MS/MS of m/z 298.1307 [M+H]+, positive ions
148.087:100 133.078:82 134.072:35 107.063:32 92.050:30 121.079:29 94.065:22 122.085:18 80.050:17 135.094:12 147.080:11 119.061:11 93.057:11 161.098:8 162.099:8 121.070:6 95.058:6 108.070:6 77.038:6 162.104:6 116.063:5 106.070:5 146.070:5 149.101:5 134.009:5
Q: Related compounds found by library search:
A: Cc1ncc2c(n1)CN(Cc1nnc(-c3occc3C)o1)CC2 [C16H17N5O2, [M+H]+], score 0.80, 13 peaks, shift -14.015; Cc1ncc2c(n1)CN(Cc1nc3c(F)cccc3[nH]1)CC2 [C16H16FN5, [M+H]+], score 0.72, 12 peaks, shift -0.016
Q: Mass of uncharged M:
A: 297.1226
Q: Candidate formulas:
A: C9H21Cl2N7 (-0.4 ppm), C12H24FNO2S2 (+0.6 ppm), C15H15N5O2 (+2.9 ppm), C14H20ClN3O2 (-3.3 ppm), C10H13F2N9 (-9.3 ppm); 26 CHNOPSFCl formulas within 10 ppm
Q: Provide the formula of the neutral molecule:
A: C15H15N5O2
Q: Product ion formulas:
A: 148.087 C8H10N3+; 135.094 C8H11N2+; 134.072 C7H8N3+; 133.078 C8H9N2+; 122.085 C7H10N2+; 121.079 C7H9N2+; 107.063 C6H7N2+; 92.050 C6H6N+
Q: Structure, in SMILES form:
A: n1nc(-c2ccco2)oc1CN1CCc2cnc(C)nc2C1
Q: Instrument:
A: Bruker timsTOF Pro 2
Q: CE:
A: 60 eV
Q: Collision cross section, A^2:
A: 176.0
